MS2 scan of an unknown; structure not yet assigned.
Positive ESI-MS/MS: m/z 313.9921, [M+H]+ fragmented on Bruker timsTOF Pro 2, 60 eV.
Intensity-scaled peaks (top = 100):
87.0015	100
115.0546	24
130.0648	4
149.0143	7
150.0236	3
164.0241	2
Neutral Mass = 312.9843
Precursor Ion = C12H10Cl2N3OS+
Fragments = 130.0648 C9H8N+; 115.0546 C9H7+; 87.0015 C2H3N2S+
Formula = C12H9Cl2N3OS
Rdbe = 9
Groups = amide, benzene ring, aryl chloride
Smiles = O=C(NC1(c2ccc(Cl)c(Cl)c2)CC1)c1cnns1
